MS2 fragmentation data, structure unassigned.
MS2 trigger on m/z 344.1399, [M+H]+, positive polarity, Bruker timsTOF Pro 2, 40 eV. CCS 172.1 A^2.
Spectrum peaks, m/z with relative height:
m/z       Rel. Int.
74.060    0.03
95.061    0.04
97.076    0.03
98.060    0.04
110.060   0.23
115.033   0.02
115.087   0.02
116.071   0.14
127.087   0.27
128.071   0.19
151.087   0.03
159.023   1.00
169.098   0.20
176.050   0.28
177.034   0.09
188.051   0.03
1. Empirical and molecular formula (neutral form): C13H21N5O4S
2. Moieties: amide; sulfonamide; imidazole
3. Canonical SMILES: n1c(S(=O)(=O)NCCC(=O)NC2CN(C(C)=O)C2)cn(C)c1C
